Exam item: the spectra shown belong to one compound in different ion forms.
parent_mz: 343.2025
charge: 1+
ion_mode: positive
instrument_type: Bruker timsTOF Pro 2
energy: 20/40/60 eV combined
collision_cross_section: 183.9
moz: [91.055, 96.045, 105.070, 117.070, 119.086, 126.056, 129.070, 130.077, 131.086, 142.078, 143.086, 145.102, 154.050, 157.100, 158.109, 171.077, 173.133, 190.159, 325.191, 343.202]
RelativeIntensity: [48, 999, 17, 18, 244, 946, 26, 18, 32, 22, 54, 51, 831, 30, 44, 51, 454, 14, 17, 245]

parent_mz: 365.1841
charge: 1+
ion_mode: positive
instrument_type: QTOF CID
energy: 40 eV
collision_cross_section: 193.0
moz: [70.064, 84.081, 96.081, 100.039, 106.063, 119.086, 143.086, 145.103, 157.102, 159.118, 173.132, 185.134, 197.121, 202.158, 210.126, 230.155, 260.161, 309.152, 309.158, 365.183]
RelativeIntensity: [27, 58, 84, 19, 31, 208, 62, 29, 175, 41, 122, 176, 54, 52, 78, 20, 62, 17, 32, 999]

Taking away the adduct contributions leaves 342.1952 from 343.2025 as [M+H]+, 342.1949 from 365.1841 as [M+Na]+.
{"formula": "C20H26N2O3", "fragments": "from the [M+H]+ precursor, 173.133 C13H17+; 154.050 C7H8NO3+; 126.056 C6H8NO2+; 119.086 C9H11+; 96.045 C5H6NO+", "smiles": "O(CC(=O)N1CCCCC1c1cccc(C)c1C)Cc1cc(C)on1"}
